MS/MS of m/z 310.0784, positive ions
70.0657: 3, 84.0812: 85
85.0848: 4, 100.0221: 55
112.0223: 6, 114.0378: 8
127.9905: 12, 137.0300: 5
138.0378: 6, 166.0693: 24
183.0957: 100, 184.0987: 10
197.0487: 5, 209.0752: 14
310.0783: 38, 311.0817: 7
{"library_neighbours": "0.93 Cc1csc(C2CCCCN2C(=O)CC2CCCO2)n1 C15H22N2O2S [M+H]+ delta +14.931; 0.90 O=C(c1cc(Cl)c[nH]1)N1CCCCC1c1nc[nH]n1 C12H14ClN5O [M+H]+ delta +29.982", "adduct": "[M+H]+", "candidate_formulas": "C7H7F4N9O (+0.5 ppm), C14H16ClN3OS (+2.8 ppm), C8H17F2NO7S (+5.6 ppm), C9H8FN9O3 (-7.4 ppm); 61 CHNOPSFCl formulas within 10 ppm", "formula": "C14H16ClN3OS", "diagnostic_ions": "84.0812 = tetrahydropyridinium (piperidine type)", "smiles": "Cc1csc(C2CCCCN2C(=O)c2cc(Cl)c[nH]2)n1", "instrument": "Bruker timsTOF Pro 2", "collision_energy": "stepped 20/40/60 eV", "ccs": "169.6"}
